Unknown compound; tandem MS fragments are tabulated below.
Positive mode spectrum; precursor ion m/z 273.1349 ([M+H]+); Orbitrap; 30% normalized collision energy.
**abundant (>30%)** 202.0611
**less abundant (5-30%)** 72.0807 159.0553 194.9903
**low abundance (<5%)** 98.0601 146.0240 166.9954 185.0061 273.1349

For [M+H]+ the neutral molecule weighs 273.1349 - 1.0073 = 272.1276.
Note: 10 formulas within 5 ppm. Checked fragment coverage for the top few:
C6H18ClFN8O 0.0 ppm, 87%
C14H16N4O2 +1.1 ppm, 89%
C9H19F3N4S -2.3 ppm, 80%
C8H22Cl2N6 -2.5 ppm, 79%
C9H17ClN8 +4.2 ppm, 86%
Coverage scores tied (C14H16N4O2, C6H18ClFN8O); formula set to C14H16N4O2 (+1.1 ppm, RDBE 9).
Product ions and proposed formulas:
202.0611 C10H8N3O2+, loss of pyrrolidine (C4H9N)
159.0553 C9H7N2O+, loss of C5H10N2O
72.0807 C4H10N+, loss of C10H7N3O2
Substructures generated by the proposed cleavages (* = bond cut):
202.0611 *C(=O)Nc1ccc(-c2nnc(C)o2)cc1
159.0553 *c1ccc(-c2nnc(C)o2)cc1
72.0807 *N1CCCC1
Answer: C14H16N4O2, c1cc(NC(=O)N2CCCC2)ccc1-c1nnc(C)o1
